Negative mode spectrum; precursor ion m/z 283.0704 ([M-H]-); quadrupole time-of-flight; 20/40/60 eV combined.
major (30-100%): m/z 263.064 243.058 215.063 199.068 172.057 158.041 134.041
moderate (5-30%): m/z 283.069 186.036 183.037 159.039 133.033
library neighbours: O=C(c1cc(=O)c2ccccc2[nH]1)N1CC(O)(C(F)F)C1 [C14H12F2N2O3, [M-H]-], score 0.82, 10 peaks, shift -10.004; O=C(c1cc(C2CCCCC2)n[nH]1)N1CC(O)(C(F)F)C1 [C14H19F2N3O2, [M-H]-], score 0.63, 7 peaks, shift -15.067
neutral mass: 284.0773
formula: C13H11F3N2O2
fragments: 263.064 C13H9F2N2O2-, 243.058 C13H8FN2O2-, 215.063 C12H8FN2O-, 199.068 C12H8FN2-, 186.036 C11H5FNO-, 134.041 C8H5FN-, 133.033 C8H4FN-
neutral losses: FH (hydrogen fluoride) to 263.064
smiles: O=C(c1cc2cc(F)ccc2[nH]1)N1CC(O)(C(F)F)C1
